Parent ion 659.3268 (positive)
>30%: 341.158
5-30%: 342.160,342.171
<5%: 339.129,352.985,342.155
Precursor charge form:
[2M+Na]+
Write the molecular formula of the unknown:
C16H22N4O3
Fragment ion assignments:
341.158 C16H22N4NaO3+
Please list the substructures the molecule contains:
urea, furan, pyrazole
Name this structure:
2-ethyl-N-[3-(furan-2-yl)-1-methyl-1H-pyrazol-4-yl]-1,4-oxazepane-4-carboxamide
Any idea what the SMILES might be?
CCC1CN(C(=O)Nc2cn(C)nc2-c2ccco2)CCCO1
Instrument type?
Bruker timsTOF Pro 2
Energy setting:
40 eV
Collision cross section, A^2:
243.6
